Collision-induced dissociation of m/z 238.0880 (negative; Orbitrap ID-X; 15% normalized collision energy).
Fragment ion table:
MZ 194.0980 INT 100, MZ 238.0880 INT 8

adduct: [M-H]-
neutral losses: CO2 (carbon dioxide) to 194.0980
formula: C12H14FNO3
smiles: Fc1ccc(NC(=O)C(C)(C)C)cc1C(=O)O
